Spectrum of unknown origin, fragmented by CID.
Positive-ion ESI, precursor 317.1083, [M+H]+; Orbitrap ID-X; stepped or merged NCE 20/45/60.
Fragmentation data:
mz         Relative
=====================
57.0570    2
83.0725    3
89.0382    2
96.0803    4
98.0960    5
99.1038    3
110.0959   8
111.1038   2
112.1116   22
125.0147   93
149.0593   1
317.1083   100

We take [M+H]+, so the intact neutral weighs 317.1083 - 1.0073 = 316.1010 Da.
Mass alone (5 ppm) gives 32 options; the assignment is C14H21ClN2O2S, error -0.6 ppm, RDBE 5.
Fragment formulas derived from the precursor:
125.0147 C7H6Cl+, loss of C7H16N2O2S; chlorobenzyl
112.1116 C7H14N+, loss of C7H8ClNO2S
110.0959 C7H12N+, loss of C7H10ClNO2S
99.1038 C6H13N+, loss of C8H9ClNO2S
98.0960 C6H12N+, loss of C8H10ClNO2S
96.0803 C6H10N+, loss of C8H12ClNO2S
83.0725 C5H9N+, loss of C9H13ClNO2S
Likely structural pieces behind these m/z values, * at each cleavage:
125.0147 *Cc1ccccc1Cl
112.1116 *CC1CCN(C)CC1
110.0959 *CC1CCN(C)CC1
99.1038 *C1CCN(C)CC1
Verdict: CN1CCC(CNS(=O)(=O)Cc2ccccc2Cl)CC1 (formula C14H21ClN2O2S).
